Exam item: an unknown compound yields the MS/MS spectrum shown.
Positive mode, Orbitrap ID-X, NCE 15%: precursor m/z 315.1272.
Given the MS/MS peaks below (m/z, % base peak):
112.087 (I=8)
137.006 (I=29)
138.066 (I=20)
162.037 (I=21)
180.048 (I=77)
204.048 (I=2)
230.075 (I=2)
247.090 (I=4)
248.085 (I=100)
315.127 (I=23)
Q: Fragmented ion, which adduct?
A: [M+H]+
Q: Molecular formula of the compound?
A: C16H18N4OS
Q: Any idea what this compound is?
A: N-[2-(1H-pyrazol-1-yl)ethyl]-3-(1H-pyrrol-1-yl)-3-(thiophen-3-yl)propanamide
Q: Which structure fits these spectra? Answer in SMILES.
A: O=C(CC(c1ccsc1)n1cccc1)NCCn1cccn1
